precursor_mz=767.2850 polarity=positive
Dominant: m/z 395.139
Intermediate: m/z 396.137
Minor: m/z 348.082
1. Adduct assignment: [2M+Na]+
2. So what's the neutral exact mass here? 372.1485
3. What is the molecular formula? C20H21FN2O4
4. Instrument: Bruker timsTOF Pro 2
5. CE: 20/40/60 eV combined
6. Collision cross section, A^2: 268.2
